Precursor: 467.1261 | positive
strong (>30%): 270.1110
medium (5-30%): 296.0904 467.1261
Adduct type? [M+H]+. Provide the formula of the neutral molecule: C22H21F3N2O4S. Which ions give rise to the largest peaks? 270.1110 C14H15F3NO+. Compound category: Benzene and substituted derivatives / Anilides. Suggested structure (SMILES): Cc1c(C(=O)Nc2ccc(S(C)(=O)=O)cc2)cn(CCO)c1-c1ccccc1C(F)(F)F. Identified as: Esaxerenone. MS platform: Orbitrap ID-X. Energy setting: 20% (normalized).
